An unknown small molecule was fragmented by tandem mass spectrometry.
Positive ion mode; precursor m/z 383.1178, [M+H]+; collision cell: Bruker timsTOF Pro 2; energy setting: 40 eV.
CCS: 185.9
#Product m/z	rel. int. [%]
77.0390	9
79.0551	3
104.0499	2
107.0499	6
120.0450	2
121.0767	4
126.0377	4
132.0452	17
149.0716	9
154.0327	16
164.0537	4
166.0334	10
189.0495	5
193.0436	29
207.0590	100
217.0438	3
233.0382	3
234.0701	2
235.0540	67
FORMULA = C19H18N4O3S
GROUPS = benzene ring; thiophene; pyrimidine
SMILES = n1c(CCc2nc(COc3ccccc3)no2)[nH]c2sc(C)c(C)c2c1=O
NAME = 5,6-dimethyl-2-{2-[3-(phenoxymethyl)-1,2,4-oxadiazol-5-yl]ethyl}-1H,4H-thieno[2,3-d]pyrimidin-4-one
